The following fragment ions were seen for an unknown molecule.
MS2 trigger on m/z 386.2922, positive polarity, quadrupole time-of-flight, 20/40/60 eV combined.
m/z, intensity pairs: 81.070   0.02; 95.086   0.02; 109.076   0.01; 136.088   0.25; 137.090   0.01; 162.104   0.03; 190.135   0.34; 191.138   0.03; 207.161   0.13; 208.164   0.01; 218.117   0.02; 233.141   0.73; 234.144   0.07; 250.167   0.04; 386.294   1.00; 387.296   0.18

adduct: [M+H]+
formula: C22H35N5O
groups: aniline nitrogen; urea; piperidine; pyrimidine
smiles: CCc1cc(N2CCC(NC(=O)NC3CCCCC34CCCC4)CC2)ncn1
